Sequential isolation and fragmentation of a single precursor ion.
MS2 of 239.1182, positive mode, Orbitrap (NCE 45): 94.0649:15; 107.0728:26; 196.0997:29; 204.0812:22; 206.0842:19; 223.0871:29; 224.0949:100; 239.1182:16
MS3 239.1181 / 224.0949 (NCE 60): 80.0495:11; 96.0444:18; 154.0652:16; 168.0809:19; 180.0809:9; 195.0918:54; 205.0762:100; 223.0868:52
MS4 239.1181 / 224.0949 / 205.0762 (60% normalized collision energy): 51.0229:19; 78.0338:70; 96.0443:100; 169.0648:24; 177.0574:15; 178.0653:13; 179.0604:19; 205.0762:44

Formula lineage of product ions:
C15H15N2O+, minus CH3 gives C14H12N2O+, minus H3O gives C14H9N2+
1. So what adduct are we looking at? [M+H]+
2. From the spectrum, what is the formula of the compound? C15H14N2O
3. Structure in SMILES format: Cc1cc(C)c(C=C2C(=O)Nc3ccccc32)[nH]1
4. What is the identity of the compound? Semaxanib
